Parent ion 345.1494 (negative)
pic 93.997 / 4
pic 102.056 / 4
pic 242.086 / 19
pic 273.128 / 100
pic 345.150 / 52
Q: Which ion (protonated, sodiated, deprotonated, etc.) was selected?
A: [M-H]-
Q: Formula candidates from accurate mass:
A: C15H26N2O5S (+1.3 ppm), C18H23ClN4O (+1.8 ppm), C13H28F2N2O2S2 (+1.9 ppm), C21H19FN4 (-7.8 ppm), C19H26N2S2 (+8.5 ppm); 65 CHNOPSFCl formulas within 10 ppm
Q: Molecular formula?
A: C15H26N2O5S
Q: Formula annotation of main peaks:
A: 273.128 C12H21N2O3S-; 242.086 C11H16NO3S-; 102.056 C4H8NO2-; 93.997 CH4NO2S-
Q: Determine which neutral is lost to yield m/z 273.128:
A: C3H4O2
Q: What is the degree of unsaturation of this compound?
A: 4
Q: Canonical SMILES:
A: CN(CCC(=O)O)S(=O)(=O)C1CCCN(C(=O)C2CCCC2)C1
Q: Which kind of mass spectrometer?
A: Bruker timsTOF Pro 2
Q: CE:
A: 20 eV
Q: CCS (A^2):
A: 176.2
